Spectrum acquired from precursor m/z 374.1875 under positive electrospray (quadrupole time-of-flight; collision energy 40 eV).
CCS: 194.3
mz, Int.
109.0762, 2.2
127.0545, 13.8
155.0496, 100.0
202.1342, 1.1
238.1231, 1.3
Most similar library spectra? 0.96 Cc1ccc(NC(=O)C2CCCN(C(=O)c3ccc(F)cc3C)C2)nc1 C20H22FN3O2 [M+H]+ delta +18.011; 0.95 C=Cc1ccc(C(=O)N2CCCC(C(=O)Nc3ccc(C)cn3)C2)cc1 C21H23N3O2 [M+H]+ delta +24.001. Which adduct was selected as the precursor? [M+H]+. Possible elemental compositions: C18H26F3N3S (+0.7 ppm), C23H23N3O2 (+3.2 ppm), C16H20FN9O (+7.3 ppm); 67 CHNOPSFCl formulas within 10 ppm. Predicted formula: C23H23N3O2. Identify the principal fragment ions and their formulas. 155.0496 C11H7O+; 127.0545 C10H7+. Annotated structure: Cc1ccc(NC(=O)C2CCCN(C(=O)c3ccc4ccccc4c3)C2)nc1.
